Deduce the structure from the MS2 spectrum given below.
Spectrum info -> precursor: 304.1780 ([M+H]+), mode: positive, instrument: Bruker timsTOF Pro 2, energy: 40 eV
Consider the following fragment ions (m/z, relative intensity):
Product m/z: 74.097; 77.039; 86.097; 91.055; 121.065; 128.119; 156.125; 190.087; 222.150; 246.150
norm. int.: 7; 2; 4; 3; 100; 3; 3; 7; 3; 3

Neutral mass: 303.1695. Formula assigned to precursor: C15H22N5O2+. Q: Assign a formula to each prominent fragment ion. 190.087 C11H12NO2+; 121.065 C8H9O+; 86.097 C5H12N+; 74.097 C4H12N+. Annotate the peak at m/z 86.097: C5H12N+. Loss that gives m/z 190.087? C4H10N4. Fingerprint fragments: 121.065 = methoxybenzyl; 91.055 = benzyl/tropylium; 77.039 = phenyl. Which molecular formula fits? C15H21N5O2. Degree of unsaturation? 8. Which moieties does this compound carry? amide; methoxy; benzene ring. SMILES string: COc1ccc(CC(=O)N(Cc2nnn[nH]2)CC(C)C)cc1.
